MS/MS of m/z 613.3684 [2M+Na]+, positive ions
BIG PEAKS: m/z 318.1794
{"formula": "C15H25N3O3", "instrument": "Bruker timsTOF Pro 2", "collision_energy": "20 eV", "ccs": "253.4"}
